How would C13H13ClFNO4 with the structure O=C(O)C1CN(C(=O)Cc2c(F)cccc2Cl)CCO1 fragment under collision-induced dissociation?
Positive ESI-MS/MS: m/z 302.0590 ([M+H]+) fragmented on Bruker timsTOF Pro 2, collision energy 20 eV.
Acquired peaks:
Tall (30-100%): 86.0612, 132.0663, 143.0066, 256.0544, 302.0596.
Ion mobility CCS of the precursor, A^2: 157.9
